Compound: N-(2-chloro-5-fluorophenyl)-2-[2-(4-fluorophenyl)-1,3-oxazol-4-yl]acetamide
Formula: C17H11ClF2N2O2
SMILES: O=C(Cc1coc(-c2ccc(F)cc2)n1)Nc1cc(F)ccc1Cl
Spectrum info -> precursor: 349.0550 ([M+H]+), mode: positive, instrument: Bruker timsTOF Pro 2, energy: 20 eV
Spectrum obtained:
176.051 (100), 349.056 (38, C17H12ClF2N2O2+), 204.046 (25, C11H7FNO2+), 148.056 (8, C9H7FN+), 121.045 (6)
